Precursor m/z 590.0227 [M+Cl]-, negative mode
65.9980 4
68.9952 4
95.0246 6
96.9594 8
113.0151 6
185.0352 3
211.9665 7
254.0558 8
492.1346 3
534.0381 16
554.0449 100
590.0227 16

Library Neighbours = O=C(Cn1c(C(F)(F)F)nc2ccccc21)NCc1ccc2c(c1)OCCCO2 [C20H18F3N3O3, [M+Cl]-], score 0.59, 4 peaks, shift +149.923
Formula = C22H17Cl2F6N3O3
Fragments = 95.0246 C4H3N2O-; 68.9952 CF3-; 65.9980 C3NO-
Class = Benzoic acids and derivatives
Smiles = Cc1cc(C2=NOC(c3cc(Cl)cc(Cl)c3)(C(F)(F)F)C2)ccc1C(=O)NCC(=O)NCC(F)(F)F
Name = Fluralaner
Instrument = Orbitrap ID-X
Collision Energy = merged NCE 15/20/60
